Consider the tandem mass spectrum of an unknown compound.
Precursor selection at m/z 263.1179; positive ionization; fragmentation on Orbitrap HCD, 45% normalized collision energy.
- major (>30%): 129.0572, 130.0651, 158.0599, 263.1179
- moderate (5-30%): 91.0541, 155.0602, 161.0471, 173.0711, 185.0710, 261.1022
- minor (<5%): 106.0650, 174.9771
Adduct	[M+H]+
Formula	C17H14N2O
Groups	amide, benzene ring, pyridine
Smiles	O=C(NCc1ccccc1)c1ccc2ncccc2c1
Name	N-benzylquinoline-6-carboxamide
